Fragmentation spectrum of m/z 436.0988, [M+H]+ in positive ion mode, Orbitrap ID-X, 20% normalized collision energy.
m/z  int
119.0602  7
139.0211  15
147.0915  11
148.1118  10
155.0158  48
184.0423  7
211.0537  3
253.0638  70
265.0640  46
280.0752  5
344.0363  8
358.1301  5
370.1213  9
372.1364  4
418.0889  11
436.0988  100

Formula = C19H21N3O5S2
Smiles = Cc1ccc(S(=O)(=O)Cc2noc(CCNS(=O)(=O)c3ccc(C)cc3)n2)cc1
Name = 4-METHYL-N-(2-{3-[(4-METHYLBENZENESULFONYL)METHYL]-1,2,4-OXADIAZOL-5-YL}ETHYL)BENZENE-1-SULFONAMIDE
